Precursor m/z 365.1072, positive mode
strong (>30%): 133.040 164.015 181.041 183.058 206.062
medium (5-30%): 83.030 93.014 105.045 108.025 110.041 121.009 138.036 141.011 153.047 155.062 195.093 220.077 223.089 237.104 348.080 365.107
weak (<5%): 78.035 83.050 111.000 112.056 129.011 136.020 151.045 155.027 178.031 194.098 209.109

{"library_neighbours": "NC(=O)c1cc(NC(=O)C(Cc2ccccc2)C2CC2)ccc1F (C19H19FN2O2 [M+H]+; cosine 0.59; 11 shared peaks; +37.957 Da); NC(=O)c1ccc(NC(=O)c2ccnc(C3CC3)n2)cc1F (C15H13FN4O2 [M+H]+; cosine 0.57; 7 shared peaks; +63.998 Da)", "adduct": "[M+H]+", "formula": "C18H18ClFN2O3", "fragments": "206.062 C11H9FNO2+; 181.041 C10H10ClO+; 164.015 C8H3FNO2+", "smiles": "CC(C)C(Oc1ccc(Cl)cc1)C(=O)Nc1ccc(F)c(C(N)=O)c1", "instrument": "Bruker timsTOF Pro 2", "collision_energy": "20/40/60 eV combined", "ccs": "195.8"}
